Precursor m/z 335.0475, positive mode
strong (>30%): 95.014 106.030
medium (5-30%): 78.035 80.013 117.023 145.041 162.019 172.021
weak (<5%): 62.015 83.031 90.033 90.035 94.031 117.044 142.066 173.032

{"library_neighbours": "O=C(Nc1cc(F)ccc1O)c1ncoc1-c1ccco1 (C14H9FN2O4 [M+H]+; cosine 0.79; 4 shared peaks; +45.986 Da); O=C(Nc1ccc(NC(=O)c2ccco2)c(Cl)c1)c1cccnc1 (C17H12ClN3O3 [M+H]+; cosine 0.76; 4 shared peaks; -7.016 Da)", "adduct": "[M+H]+", "neutral_mass": "334.0401", "formula": "C15H8F2N2O5", "fragments": "172.021 C7H4F2NO2+, 162.019 C8H4NO3+, 80.013 C4H2NO+", "rdbe": "12", "smiles": "O=C(Nc1ccc2c(c1)OC(F)(F)O2)c1cc(-c2ccco2)on1", "instrument": "Bruker timsTOF Pro 2", "collision_energy": "60 eV", "ccs": "173.6"}
